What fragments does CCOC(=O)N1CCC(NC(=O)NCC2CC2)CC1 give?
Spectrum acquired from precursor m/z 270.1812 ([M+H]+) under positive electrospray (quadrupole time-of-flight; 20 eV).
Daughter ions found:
abundant (> 30 %): 156.103 [C8H14NO2+],270.181 [C13H24N3O3+],128.071 [C6H10NO2+],127.088 [C6H11N2O+] | less abundant (5–30 %): 173.129 [C8H17N2O2+],199.108 [C9H15N2O3+],84.081 [C5H10N+],72.081 [C4H10N+],112.112 [C7H14N+],153.067 [C7H9N2O2+] | low abundance (≤ 5 %): 170.094 [C7H12N3O2+],224.143,115.087 [C5H11N2O+]
Collision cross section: 166.4
